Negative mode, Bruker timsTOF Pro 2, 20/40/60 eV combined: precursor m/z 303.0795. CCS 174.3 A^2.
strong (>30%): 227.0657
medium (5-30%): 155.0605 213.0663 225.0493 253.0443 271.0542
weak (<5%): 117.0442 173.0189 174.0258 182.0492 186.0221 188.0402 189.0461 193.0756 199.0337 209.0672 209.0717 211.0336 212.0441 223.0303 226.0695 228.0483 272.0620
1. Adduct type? [M-H]-
2. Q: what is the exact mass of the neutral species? 304.0882
3. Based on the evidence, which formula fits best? C15H16N2O3S
4. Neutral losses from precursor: CH4O (methanol) to 271.0542
5. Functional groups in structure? ester; amide; methoxy; pyridine; thiophene
6. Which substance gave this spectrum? methyl 3-{[2-(5-methylthiophen-3-yl)pyridin-3-yl]carbamoyl}propanoate
7. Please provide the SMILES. COC(=O)CCC(=O)Nc1cccnc1-c1csc(C)c1
